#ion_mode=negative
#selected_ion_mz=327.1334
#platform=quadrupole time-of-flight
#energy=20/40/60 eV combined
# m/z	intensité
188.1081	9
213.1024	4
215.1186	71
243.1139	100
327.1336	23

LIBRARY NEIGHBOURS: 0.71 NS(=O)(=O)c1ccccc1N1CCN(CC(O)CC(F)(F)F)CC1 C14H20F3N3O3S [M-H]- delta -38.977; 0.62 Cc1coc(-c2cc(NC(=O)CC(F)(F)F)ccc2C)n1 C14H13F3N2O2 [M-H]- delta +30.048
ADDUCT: [M-H]-
CANDIDATE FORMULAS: C16H19F3N2O2 (+2.5 ppm), C9H22FN6O4P (-5.3 ppm), C13H28O5S2 (+8.7 ppm), C14H27F2O2PS (-9.3 ppm); 51 CHNOPSFCl formulas within 10 ppm
FORMULA: C16H19F3N2O2
PRECURSOR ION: C16H18F3N2O2-
FRAGMENTS: 243.1139 C14H15N2O2-; 215.1186 C13H15N2O-; 213.1024 C13H13N2O-; 188.1081 C12H14NO-
SMILES: N(Cc1cccc(C(=O)N2CCCCC2)c1)C(=O)CC(F)(F)F
